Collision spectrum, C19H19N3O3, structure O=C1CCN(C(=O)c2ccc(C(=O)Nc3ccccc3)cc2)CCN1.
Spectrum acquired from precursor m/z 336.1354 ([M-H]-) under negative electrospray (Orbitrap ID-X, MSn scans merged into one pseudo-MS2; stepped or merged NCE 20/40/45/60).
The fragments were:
[41.9983,41] | [70.0298,13] | [120.0455,34] | [146.0610,4] | [175.0875,2] | [196.0767,8] | [217.0978,41] | [265.0979,11] | [336.1354,100]
